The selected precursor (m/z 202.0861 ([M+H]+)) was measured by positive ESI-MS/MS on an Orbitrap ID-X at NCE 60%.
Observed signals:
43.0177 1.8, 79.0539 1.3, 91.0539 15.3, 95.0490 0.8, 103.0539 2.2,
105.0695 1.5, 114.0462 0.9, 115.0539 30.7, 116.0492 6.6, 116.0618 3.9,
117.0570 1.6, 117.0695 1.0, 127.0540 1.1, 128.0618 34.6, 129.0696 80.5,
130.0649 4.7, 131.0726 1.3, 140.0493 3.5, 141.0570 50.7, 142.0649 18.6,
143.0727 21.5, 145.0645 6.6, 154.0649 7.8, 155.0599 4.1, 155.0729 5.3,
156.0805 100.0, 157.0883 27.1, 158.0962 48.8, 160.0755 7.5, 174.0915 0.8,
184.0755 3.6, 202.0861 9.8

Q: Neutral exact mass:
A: 201.0790
Q: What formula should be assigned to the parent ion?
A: C12H12NO2+
Q: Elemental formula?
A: C12H11NO2
Q: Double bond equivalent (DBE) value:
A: 8
Q: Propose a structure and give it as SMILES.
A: Cc1ccc2nc(C)c(C(=O)O)cc2c1
